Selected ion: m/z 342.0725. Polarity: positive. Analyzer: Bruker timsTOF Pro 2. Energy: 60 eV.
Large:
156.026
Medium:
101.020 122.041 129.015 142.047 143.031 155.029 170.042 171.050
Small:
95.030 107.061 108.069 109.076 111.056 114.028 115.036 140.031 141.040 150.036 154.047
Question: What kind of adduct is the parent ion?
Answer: [M+H]+
Question: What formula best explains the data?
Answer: C14H13F2N3O3S
Question: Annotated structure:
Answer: O=S(=O)(c1cnc2n1CCC2)N1CCOc2c1ccc(F)c2F
